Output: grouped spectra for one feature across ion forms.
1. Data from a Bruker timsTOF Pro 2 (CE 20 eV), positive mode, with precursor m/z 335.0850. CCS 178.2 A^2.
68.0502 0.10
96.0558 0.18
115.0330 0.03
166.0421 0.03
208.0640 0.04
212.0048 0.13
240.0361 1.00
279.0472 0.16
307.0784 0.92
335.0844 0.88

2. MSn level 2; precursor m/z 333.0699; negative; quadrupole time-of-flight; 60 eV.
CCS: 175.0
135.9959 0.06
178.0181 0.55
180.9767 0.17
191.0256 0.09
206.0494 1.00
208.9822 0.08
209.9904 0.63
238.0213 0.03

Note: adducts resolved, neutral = 334.0777 from 335.0850 as [M+H]+, 334.0772 from 333.0699 as [M-H]-.
1. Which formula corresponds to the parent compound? C14H15ClN6S
2. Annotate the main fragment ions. from the [M-H]- precursor, 209.9904 C8H5ClN3S-, 208.9822 C8H4ClN3S-, 206.0494 C10H9ClN3-, 191.0256 C9H6ClN3-, 178.0181 C8H5ClN3-
3. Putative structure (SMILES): CCn1c(SCCc2c[nH]nn2)nnc1-c1cccc(Cl)c1
